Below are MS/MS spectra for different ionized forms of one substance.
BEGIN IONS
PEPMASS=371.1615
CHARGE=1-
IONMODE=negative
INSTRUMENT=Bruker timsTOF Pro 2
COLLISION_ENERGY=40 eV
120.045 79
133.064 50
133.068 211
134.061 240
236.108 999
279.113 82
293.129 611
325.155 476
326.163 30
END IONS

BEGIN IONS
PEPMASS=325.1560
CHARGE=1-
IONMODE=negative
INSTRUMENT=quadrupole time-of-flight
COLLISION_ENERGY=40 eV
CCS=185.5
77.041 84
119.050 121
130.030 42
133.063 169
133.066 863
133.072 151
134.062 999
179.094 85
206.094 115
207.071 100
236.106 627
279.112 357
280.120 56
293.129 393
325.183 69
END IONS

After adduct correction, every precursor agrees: 326.1633 from 371.1615 as [M+HCOO]-, 326.1633 from 325.1560 as [M-H]-.
Q: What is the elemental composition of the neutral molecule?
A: C19H22N2O3
Q: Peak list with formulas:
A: from the [M-H]- precursor, 293.129 C18H17N2O2-; 279.112 C17H15N2O2-; 236.106 C16H14NO-; 134.062 C8H8NO-; 133.066 C9H9O-
Q: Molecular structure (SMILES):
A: O=C(NC(C)(COC)c1ccccc1)c1cccc(C(=O)NC)c1
